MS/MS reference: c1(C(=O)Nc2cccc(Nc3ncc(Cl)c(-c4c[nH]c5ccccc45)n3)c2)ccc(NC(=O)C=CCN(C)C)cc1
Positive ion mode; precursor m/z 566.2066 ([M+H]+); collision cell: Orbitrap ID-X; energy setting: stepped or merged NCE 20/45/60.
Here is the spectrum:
STRONG [over 30%]: [112.0755 [C6H10NO+]	186.0552 [C11H8NO2+]]
MEDIUM [5 to 30%]: [82.0649 [C5H8N+]	84.0805 [C5H10N+]	94.0649 [C6H8N+]	120.0443 [C7H6NO+]	158.0601 [C10H8NO+]	336.1021	566.2068 [C31H29ClN7O2+]]
WEAK [up to 5%]: [130.0651 [C9H8N+]	160.0757 [C10H10NO+]	231.1129 [C13H15N2O2+]]
